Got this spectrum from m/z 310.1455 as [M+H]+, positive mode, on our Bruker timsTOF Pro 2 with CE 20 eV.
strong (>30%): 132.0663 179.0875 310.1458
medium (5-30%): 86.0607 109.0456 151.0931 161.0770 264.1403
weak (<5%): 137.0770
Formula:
C16H20FNO4
What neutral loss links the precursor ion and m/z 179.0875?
C5H9NO3
Total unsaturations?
7
Which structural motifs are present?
carboxylic acid, amide, benzene ring, morpholine, aryl fluoride
Compound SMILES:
CC(CC(=O)N1CCOC(C(=O)O)C1)Cc1cccc(F)c1
